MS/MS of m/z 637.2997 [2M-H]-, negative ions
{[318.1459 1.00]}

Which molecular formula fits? C16H21N3O4
Instrument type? Bruker timsTOF Pro 2
Energy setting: 20 eV
CCS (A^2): 255.4
